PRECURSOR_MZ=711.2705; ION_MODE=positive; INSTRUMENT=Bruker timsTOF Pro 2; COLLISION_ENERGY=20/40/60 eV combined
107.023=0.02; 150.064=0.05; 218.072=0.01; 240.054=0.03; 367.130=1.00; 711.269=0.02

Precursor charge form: [2M+Na]+. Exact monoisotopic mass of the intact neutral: 344.1397. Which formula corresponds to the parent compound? C16H17FN6O2. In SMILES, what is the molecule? o1nc(CN(C)C(=O)Nc2cc(C)n(-c3cccc(F)c3)n2)nc1C.
